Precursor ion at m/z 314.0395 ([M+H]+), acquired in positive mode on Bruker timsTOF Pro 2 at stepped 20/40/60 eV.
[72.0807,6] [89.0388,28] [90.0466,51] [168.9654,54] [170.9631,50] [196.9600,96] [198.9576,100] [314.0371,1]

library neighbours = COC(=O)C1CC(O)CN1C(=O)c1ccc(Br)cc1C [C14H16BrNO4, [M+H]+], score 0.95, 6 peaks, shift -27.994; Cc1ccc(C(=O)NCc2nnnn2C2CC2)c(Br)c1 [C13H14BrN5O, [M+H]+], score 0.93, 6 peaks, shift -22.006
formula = C13H16BrNO3
precursor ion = C13H17BrNO3+
smiles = CCCN(CC(=O)O)C(=O)c1cc(C)cc(Br)c1
name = 2-[1-(3-bromo-5-methylphenyl)-N-propylformamido]acetic acid
